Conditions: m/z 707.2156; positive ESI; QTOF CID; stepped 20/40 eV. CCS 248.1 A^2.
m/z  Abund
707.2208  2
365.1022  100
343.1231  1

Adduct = [2M+Na]+
Neutral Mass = 342.1128
Formula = C17H15FN4O3
